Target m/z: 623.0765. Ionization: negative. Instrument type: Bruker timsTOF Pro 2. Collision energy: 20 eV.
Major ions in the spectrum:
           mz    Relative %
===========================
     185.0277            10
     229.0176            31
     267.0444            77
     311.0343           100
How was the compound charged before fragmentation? [2M-H]-. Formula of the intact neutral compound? C12H12N2O6S. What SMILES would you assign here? O=S(=O)(Nc1cnoc1)c1ccc(OC)c(CC(=O)O)c1.
